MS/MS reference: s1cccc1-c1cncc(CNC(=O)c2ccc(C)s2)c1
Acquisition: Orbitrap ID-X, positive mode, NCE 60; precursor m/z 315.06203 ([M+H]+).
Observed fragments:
# +++ >30%
125.00525
# ++ 5-30%
147.02610	173.02948	174.03721
# + <5%
53.03837	97.01027	130.06487
